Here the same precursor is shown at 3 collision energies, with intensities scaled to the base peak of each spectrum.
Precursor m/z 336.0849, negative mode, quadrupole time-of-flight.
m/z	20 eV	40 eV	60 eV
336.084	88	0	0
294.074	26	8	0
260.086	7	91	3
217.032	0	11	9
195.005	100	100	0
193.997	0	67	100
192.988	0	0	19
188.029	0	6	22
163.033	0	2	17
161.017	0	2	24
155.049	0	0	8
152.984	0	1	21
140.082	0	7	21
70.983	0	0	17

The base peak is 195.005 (C8H7N2S2-) when the collision energy is low and 193.997 (C8H6N2S2-) when it is high.
adduct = [M-H]-
fragments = 294.074 C13H16N3OS2-; 195.005 C8H7N2S2-; 193.997 C8H6N2S2-; 163.033 C8H7N2S-; 161.017 C8H5N2S-
formula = C15H19N3O2S2
smiles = CC(=O)NC(C(=O)Nc1nc(-c2ccc(C)s2)cs1)C(C)C
